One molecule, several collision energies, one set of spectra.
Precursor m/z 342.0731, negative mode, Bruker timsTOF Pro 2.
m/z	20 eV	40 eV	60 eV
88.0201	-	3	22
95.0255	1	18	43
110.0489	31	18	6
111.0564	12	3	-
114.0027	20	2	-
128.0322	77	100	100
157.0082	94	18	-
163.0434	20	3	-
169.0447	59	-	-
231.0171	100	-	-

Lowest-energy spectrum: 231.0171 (C9H7F2NO2S-) on top. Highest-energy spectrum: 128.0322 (C6H4F2N-) on top.
Which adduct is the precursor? [M-H]-. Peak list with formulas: 231.0171 C9H7F2NO2S-; 157.0082 C5H5N2O2S-; 128.0322 C6H4F2N-; 111.0564 C5H7N2O-; 110.0489 C5H6N2O-; 95.0255 C4H3N2O-. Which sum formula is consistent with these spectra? C14H15F2N3O3S. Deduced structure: CCc1noc(CS(=O)C(C)C(=O)Nc2c(F)cccc2F)n1.
